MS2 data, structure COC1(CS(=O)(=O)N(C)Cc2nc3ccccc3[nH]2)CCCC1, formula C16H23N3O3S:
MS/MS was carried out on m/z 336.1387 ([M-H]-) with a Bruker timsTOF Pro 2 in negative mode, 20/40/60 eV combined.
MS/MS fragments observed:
92.989 = 6 "CH3NO2S-"; 117.046 = 16 "C7H5N2-"; 130.054 = 17 "C8H6N2-"; 145.033 = 2 "C6H9O2S-"; 160.088 = 100 "C9H10N3-"; 174.059 = 5 "C7H12NO2S-"; 304.113 = 31 "C15H18N3O2S-"
